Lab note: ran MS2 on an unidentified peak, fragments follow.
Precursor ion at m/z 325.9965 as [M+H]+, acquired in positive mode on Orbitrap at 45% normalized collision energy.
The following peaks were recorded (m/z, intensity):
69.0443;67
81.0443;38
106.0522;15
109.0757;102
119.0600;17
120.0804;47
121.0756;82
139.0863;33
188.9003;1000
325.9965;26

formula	C12H12BrN3OS
smiles	O=C(c1cc(Br)cs1)N1CC(Cn2ccnc2)C1
